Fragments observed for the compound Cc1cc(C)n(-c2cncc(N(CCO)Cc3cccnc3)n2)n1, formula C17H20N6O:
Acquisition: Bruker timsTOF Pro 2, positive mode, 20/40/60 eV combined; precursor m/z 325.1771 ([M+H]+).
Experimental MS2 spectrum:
325.178 | 100 <C17H21N6O+>
92.050 | 39 <C6H6N+>
202.109 | 13 <C10H12N5+>
203.116 | 10
186.090 | 7
175.098 | 5 <C9H11N4+>
